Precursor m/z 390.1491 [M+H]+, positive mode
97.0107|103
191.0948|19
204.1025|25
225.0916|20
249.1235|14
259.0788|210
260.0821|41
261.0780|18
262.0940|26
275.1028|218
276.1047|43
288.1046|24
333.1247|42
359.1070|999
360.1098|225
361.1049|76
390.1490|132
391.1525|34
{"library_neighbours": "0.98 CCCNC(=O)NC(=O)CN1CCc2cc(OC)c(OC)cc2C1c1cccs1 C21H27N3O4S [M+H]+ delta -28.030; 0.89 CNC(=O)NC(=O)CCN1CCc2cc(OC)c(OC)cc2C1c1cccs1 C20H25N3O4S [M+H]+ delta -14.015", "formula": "C19H23N3O4S", "fragments": "359.1070 C18H19N2O4S+; 333.1247 C17H21N2O3S+; 275.1028 C14H15N2O4+; 259.0788 C15H15O2S+; 97.0107 C5H5S+", "groups": "amide; imide; methoxy; tertiary amine; urea; benzene ring; thiophene", "smiles": "C(C(=O)NC(=O)NC)N1CCc2cc(OC)c(OC)cc2C1c1cccs1", "instrument": "Bruker timsTOF Pro 2", "collision_energy": "20 eV", "ccs": "194.2"}
